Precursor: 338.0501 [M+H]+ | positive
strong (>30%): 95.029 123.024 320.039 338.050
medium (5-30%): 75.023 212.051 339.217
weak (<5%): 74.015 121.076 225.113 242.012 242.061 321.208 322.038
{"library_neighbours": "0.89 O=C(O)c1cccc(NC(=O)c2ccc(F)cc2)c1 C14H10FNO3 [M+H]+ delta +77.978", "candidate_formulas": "C8H18ClFN3O4PS (0.0 ppm), C15H12FNO5S (+2.4 ppm), C8H20NO7PS2 (+2.8 ppm), C10H12F5NO4S (+6.2 ppm); 99 CHNOPSFCl formulas within 10 ppm", "formula": "C15H12FNO5S", "fragments": "320.039 C15H11FNO4S+; 212.051 C13H7FNO+; 123.024 C7H4FO+; 95.029 C6H4F+; 75.023 C6H3+; 74.015 C6H2+", "groups": "carboxylic acid; amide; sulfone; benzene ring; aryl fluoride", "smiles": "CS(=O)(=O)c1cc(NC(=O)c2cccc(F)c2)cc(C(=O)O)c1", "instrument": "Bruker timsTOF Pro 2", "collision_energy": "stepped 20/40/60 eV", "ccs": "184.8"}
